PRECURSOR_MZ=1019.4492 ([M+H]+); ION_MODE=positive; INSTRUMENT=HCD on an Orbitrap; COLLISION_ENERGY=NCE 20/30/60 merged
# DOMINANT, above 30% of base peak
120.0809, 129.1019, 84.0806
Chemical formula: C49H66N10O10S2. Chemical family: Amino acids, peptides, and analogues. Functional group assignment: amide, lactam, alcohol, primary amine, benzene ring, indole. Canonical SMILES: CC(O)C(CO)NC(=O)C1CSSCC(NC(=O)C(N)Cc2ccccc2)C(=O)NC(Cc2ccccc2)C(=O)NC(Cc2c[nH]c3ccccc23)C(=O)NC(CCCCN)C(=O)NC(C(C)O)C(=O)N1. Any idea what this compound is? Octreotide.
